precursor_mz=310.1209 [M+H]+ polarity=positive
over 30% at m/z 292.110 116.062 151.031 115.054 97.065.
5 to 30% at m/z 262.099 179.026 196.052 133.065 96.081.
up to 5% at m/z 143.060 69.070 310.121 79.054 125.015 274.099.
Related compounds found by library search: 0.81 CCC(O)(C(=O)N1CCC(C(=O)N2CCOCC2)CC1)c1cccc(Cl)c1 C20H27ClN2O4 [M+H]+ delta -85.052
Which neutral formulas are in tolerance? C9H20ClN7OS (-0.8 ppm), C16H20ClNO3 (+1.5 ppm), C14H22ClF2NS (+2.2 ppm), C14H16FN3O4 (+3.7 ppm); 19 CHNOPSFCl formulas within 5 ppm
Which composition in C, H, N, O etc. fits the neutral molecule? C16H20ClNO3
Elemental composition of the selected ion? C16H21ClNO3+
Q: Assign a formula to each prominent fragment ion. 292.110 C16H19ClNO2+, 151.031 C9H8Cl+, 116.062 C9H8+, 115.054 C9H7+, 97.065 C6H9O+
Notes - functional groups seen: amide, alcohol, benzene ring, aryl chloride
Q: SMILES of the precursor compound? O=C(NCC1(O)CCOCC1)C1(c2ccc(Cl)cc2)CC1
Instrument: Orbitrap ID-X
Energy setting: merged NCE 15/20/60
